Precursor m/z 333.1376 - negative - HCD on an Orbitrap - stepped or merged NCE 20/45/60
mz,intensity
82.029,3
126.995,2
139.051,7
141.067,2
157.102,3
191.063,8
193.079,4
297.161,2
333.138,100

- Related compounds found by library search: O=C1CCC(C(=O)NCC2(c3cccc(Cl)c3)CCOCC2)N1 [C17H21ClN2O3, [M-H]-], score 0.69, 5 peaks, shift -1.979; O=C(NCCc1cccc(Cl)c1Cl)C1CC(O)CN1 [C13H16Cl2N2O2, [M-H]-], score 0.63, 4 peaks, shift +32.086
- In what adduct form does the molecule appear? [M-H]-
- Candidate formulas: C18H23ClN2O2 (+0.2 ppm), C15H27Cl2F3 (+2.1 ppm), C11H20ClFN8O (+4.8 ppm); 26 CHNOPSFCl formulas within 5 ppm
- Provide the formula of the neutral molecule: C18H23ClN2O2
- Label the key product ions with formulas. 193.079 C12H14Cl-, 191.063 C12H12Cl-, 139.051 C6H7N2O2-
- Suggested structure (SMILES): O=C1CCC(C(=O)NCC2(c3ccc(Cl)cc3)CCCCC2)N1
